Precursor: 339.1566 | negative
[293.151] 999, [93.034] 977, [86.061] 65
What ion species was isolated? [M+HCOO]-. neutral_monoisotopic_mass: 294.1580. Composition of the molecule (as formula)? C15H22N2O4. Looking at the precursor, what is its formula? C16H23N2O6-. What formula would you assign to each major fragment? 293.151 C15H21N2O4-, 93.034 C6H5O-, 86.061 C4H8NO-. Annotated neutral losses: CH2O2 (formic acid from the adduct) to 293.151. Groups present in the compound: alcohol, urea, benzene ring, morpholine. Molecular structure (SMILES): CC(CNC(=O)N1CCOC(CO)C1)Oc1ccccc1. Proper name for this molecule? 2-(hydroxymethyl)-N-(2-phenoxypropyl)morpholine-4-carboxamide. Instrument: Bruker timsTOF Pro 2. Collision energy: 20 eV. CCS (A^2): 181.3.
